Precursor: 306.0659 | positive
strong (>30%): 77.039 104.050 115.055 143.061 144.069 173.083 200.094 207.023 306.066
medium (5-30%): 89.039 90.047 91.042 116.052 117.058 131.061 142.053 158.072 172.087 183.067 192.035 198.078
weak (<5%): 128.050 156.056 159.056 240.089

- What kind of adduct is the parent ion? [M+H]+
- what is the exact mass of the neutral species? 305.0583
- Which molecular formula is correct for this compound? C12H11N5O3S
- Which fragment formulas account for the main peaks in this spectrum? 207.023 C9H7N2O2S+; 144.069 C9H8N2+; 143.061 C9H7N2+; 128.050 C9H6N+; 77.039 C6H5+
- Key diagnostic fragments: 77.039 = phenyl
- SMILES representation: Cc1nc(NS(=O)(=O)c2cnn(-c3ccccc3)c2)no1
- Which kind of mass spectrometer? Bruker timsTOF Pro 2
- CE: stepped 20/40/60 eV
- CCS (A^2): 170.5
